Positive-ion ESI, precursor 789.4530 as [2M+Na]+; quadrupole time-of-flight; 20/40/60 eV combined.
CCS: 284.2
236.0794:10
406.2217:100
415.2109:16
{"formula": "C21H29N5O2", "fragments": "406.2217 C21H29N5NaO2+; 236.0794 C12H11N3NaO+", "name": "N-{[2-(3-methyl-1H-pyrazol-1-yl)phenyl]methyl}-4-(oxan-4-yl)piperazine-1-carboxamide", "smiles": "Cc1ccn(-c2ccccc2CNC(=O)N2CCN(C3CCOCC3)CC2)n1"}
